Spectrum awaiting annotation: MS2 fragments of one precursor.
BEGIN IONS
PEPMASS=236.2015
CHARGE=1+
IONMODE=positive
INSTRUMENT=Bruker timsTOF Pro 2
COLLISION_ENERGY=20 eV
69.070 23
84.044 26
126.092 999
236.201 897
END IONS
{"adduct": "[M+H-NH3]+", "neutral_mass": "252.2202", "precursor_ion": "C15H26NO+", "fragments": "126.092 C7H12NO+", "formula": "C15H28N2O", "rdbe": "3", "groups": "amide; primary amine", "smiles": "C1CC(N(C(=O)CCCN)C2CC2)CCC1CC"}
